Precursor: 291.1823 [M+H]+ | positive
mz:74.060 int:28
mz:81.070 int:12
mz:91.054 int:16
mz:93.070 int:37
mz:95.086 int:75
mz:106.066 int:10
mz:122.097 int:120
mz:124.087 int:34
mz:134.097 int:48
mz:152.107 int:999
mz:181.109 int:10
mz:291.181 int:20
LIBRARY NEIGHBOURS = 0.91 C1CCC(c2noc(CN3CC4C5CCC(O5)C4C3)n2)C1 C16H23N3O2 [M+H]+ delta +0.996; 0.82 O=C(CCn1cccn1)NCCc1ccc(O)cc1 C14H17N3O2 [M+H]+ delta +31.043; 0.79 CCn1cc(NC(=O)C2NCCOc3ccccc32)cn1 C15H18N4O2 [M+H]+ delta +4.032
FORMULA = C15H22N4O2
SMILES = Cc1n[nH]c(C)c1NC(=O)CN1CC2C3CCC(O3)C2C1
INSTRUMENT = Bruker timsTOF Pro 2
COLLISION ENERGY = 40 eV
CCS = 171.6
